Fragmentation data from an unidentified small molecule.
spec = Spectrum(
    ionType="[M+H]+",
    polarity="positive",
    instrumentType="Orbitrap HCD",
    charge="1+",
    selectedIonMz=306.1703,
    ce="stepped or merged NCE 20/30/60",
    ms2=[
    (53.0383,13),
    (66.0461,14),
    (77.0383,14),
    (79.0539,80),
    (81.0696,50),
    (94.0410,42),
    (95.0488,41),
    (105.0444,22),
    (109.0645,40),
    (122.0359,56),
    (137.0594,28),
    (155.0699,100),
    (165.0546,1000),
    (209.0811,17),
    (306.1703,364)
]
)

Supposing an [M+H]+ ion, M works out to 306.1703 - 1.0073 = 305.1630 Da.
There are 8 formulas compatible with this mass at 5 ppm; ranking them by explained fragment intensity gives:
C17H23NO4 +1.0 ppm, 99%
C10H23N7O2S -1.2 ppm, 99%
C15H25F2NOS +1.7 ppm, 93%
C12H24ClN5O2 +3.8 ppm, 84%
Rather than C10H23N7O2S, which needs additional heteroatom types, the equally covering C17H23NO4 is selected (+1.0 ppm, RDBE 7).
The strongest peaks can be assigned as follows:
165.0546 C9H9O3+, loss of C8H15NO
122.0359 C7H6O2+, loss of C10H18NO2
109.0645 C7H9O+, loss of C10H15NO3
95.0488 C6H7O+, loss of C11H17NO3
94.0410 C6H6O+, loss of C11H18NO3
81.0696 C6H9+, loss of C11H15NO4
79.0539 C6H7+, loss of C11H17NO4
Final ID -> COc1ccc(C(=O)N2CCOC3CCCCC32)cc1OC | C17H23NO4
